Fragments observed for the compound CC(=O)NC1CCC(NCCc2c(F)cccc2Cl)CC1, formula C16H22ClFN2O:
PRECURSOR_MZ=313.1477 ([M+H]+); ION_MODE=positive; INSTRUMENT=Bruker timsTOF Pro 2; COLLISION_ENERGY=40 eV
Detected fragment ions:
- dominant [over 30%]: 81.070 [C6H9+],98.097 [C6H12N+],157.022 [C8H7ClF+]
- intermediate [5 to 30%]: 79.054 [C6H7+],137.015 [C8H6Cl+],140.108 [C8H14NO+],174.049 [C8H10ClFN+]
